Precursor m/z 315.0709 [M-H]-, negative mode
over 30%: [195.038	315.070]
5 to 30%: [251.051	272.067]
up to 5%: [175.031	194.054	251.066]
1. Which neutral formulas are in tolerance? C9H18ClFN4O3S (+3.0 ppm), C15H10F2N4O2 (+3.1 ppm), C12H14ClF5N2 (+5.1 ppm); 65 CHNOPSFCl formulas within 10 ppm
2. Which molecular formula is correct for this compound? C15H10F2N4O2
3. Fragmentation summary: 195.038 C9H5F2N2O-
4. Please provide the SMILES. NC(=O)c1cncc(Oc2nc(C(F)F)nc3ccccc23)c1
5. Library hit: 5-{[2-(difluoromethyl)quinazolin-4-yl]oxy}pyridine-3-carboxamide
6. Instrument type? Bruker timsTOF Pro 2
7. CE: stepped 20/40/60 eV
8. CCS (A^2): 167.1
